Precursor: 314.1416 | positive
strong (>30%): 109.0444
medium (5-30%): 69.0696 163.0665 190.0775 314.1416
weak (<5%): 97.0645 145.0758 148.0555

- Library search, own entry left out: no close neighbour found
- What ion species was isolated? [M+H]+
- Possible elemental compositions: C16H16FN5O (+1.4 ppm), C12H21F2NO6 (+2.0 ppm), C8H20FN7O3S (+3.5 ppm); 14 CHNOPSFCl formulas within 5 ppm
- Which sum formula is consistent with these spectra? C16H16FN5O
- Annotated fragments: 109.0444 C7H6F+, 69.0696 C5H9+
- Class-specific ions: 109.0444 = fluorobenzyl
- Inferred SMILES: n1nc(-c2noc(C3CCCC3)n2)cn1Cc1cccc(F)c1
- Which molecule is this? 5-CYCLOPENTYL-3-{1-[(3-FLUOROPHENYL)METHYL]-1H-1,2,3-TRIAZOL-4-YL}-1,2,4-OXADIAZOLE
- Which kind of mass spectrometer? Orbitrap ID-X
- Collision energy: NCE 30%
